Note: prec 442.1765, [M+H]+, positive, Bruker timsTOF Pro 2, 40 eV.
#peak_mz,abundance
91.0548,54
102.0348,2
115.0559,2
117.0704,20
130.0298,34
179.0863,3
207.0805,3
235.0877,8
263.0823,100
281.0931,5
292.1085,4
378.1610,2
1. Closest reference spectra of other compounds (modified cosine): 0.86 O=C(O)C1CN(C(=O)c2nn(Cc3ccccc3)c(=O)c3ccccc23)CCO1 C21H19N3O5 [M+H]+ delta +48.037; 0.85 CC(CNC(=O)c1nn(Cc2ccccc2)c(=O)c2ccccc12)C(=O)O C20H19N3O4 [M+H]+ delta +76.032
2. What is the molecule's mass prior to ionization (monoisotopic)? 441.1689
3. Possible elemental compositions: C26H23N3O4 (+0.8 ppm), C13H28ClF4N7OS (-1.9 ppm), C14H29ClN7O5P (+8.1 ppm); 184 CHNOPSFCl formulas within 10 ppm
4. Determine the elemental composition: C26H23N3O4
5. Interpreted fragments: 292.1085 C17H14N3O2+; 263.0823 C16H11N2O2+; 235.0877 C15H11N2O+; 130.0298 C8H4NO+; 117.0704 C9H9+; 91.0548 C7H7+
6. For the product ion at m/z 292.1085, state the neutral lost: C9H10O2
7. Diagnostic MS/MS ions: 91.0548 = benzyl/tropylium
8. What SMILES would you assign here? Cc1ccc(C(CNC(=O)c2nn(Cc3ccccc3)c(=O)c3ccccc23)C(=O)O)cc1
